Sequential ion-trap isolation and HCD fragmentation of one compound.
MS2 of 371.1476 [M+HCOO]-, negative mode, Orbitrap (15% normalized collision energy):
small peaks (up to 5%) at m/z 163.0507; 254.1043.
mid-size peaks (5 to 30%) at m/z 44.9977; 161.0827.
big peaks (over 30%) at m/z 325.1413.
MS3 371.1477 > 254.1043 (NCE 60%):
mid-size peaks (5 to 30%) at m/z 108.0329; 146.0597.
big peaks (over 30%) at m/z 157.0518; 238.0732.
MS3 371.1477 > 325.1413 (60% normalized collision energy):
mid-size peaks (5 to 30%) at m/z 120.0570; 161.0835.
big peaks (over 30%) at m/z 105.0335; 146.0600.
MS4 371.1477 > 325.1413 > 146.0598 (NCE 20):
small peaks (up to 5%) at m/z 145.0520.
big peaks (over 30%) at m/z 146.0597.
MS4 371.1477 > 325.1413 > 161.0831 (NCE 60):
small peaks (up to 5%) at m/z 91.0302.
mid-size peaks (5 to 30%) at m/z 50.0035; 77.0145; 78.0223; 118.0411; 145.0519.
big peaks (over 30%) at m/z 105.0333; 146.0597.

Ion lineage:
C17H19N6O4- -(CH2O2)-> C16H17N6O2- -(C9H11N2O2)-> C7H6N4-
C17H19N6O4- -(CH2O2)-> C16H17N6O2- -(C8H8N2O2)-> C8H9N4-
Formula: C16H18N6O2
Smiles: COc1ncccc1CNC(=O)Nc1cnc2c(c1)c(C)nn2C
